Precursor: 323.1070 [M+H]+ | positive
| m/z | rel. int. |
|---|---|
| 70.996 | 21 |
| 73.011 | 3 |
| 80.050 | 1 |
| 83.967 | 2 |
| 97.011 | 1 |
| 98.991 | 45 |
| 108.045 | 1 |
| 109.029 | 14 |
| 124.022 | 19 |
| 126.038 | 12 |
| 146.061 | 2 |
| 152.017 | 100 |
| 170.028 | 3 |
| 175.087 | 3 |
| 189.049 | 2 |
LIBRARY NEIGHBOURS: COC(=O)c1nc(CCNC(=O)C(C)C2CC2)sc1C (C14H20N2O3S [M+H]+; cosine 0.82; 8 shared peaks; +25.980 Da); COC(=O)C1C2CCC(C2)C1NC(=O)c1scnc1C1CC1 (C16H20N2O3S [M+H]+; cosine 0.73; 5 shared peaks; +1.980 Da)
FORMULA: C15H18N2O4S
FRAGMENTS: 152.017 C7H6NOS+, 126.038 C6H8NS+, 124.022 C6H6NS+, 109.029 C6H5O2+
RDBE: 8
SMILES: CCOC(=O)c1nc(CCNC(=O)c2ccc(C)o2)sc1C
NAME: ethyl 5-methyl-2-{2-[(5-methylfuran-2-yl)formamido]ethyl}-1,3-thiazole-4-carboxylate
INSTRUMENT: Bruker timsTOF Pro 2
COLLISION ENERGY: 60 eV
CCS: 175.1
